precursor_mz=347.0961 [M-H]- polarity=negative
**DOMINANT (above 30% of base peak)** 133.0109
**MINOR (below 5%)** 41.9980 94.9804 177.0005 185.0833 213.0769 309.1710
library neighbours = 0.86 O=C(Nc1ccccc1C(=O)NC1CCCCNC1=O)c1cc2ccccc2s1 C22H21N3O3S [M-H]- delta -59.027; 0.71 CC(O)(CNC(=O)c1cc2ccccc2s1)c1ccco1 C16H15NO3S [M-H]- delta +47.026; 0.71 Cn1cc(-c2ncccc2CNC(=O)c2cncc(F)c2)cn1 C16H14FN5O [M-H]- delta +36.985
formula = C19H16N4OS
smiles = Cn1cc(-c2ccc(CNC(=O)c3cc4ccccc4s3)cn2)cn1
instrument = Orbitrap ID-X
collision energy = 30% (normalized)
